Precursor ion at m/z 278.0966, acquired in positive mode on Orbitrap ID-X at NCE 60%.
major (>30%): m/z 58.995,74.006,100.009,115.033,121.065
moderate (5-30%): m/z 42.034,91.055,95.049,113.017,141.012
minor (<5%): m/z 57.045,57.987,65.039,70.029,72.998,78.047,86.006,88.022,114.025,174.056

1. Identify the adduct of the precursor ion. [M+H]+
2. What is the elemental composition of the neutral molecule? C13H15N3O2S
3. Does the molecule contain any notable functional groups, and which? amide, methoxy, aniline nitrogen, benzene ring, thiazole
4. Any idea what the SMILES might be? CNc1ncc(C(=O)NCc2cccc(OC)c2)s1
